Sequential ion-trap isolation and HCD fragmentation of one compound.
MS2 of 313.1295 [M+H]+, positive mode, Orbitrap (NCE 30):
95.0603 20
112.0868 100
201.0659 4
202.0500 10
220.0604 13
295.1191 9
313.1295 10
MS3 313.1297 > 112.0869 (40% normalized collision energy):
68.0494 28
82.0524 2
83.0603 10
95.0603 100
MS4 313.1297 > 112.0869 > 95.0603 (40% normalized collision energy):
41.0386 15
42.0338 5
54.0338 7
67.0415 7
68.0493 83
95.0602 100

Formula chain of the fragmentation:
C16H17N4O3+ -(C11H7NO3)-> C5H10N3+ -(H3N)-> C5H7N2+
1. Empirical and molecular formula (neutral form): C16H16N4O3
2. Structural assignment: COc1ccc2c(=O)c(C(=O)NCCc3cnc[nH]3)c[nH]c2c1
